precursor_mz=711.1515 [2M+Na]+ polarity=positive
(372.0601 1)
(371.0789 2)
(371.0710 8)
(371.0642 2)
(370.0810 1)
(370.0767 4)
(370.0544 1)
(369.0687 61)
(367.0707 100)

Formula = C14H18Cl2N4O2
Rdbe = 7
Instrument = Bruker timsTOF Pro 2
Collision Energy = 20 eV
Ccs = 257.8
